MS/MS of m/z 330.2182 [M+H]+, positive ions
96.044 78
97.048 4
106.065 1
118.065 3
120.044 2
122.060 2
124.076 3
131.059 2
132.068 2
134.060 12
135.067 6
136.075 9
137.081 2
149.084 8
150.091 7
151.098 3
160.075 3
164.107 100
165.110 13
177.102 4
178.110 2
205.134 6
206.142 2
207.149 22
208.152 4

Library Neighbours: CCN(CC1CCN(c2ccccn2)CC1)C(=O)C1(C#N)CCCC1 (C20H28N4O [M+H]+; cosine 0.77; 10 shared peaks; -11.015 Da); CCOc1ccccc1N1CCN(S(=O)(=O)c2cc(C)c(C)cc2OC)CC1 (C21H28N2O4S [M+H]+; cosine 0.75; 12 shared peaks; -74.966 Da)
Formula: C19H27N3O2
Fragments: 207.149 C12H19N2O+, 205.134 C12H17N2O+, 164.107 C10H14NO+, 150.091 C9H12NO+, 149.084 C9H11NO+, 136.075 C8H10NO+, 134.060 C8H8NO+, 96.044 C5H6NO+
Groups: tertiary amine, aniline nitrogen, benzene ring, piperazine
Smiles: c1(C)onc(CC)c1CN1CCN(c2ccccc2OCC)CC1
Instrument: Bruker timsTOF Pro 2
Collision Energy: 40 eV
Ccs: 184.9
